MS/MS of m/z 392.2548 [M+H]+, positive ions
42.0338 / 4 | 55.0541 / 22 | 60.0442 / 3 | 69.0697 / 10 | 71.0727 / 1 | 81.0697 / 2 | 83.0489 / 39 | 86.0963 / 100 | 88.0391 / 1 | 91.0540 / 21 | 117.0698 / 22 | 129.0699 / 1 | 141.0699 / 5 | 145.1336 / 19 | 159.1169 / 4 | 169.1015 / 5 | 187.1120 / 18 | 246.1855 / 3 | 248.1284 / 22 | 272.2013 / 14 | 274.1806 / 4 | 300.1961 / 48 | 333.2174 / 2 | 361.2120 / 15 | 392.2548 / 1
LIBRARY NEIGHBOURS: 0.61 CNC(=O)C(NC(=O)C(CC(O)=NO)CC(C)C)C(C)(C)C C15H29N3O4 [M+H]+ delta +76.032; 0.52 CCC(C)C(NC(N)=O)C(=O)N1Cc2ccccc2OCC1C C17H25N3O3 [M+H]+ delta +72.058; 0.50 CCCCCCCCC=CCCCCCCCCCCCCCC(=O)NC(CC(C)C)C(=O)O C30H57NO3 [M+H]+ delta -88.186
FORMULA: C21H33N3O4
DIAGNOSTIC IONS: 91.0540 = benzyl/tropylium
RDBE: 7
CLASS: Organic acids and derivatives > Peptidomimetics > Hybrid peptides
SMILES: CNC(=O)C(NC(=O)C(CCCc1ccccc1)C(C)N(O)C=O)C(C)(C)C
INSTRUMENT: Orbitrap ID-X
COLLISION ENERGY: stepped or merged NCE 15/20/60
